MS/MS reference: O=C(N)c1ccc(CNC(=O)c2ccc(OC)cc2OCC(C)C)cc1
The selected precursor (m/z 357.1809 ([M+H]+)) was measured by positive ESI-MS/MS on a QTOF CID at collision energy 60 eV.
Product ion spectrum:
#ProductMz int annotation
77.0390 63 C6H5+
79.0543 53 C6H7+
95.0499 74 C6H7O+
106.0660 1000 C7H8N+
108.0216 30
123.0449 23 C7H7O2+
134.0610 108 C8H8NO+
151.0401 247 C8H7O3+
CCS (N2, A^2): 196.3
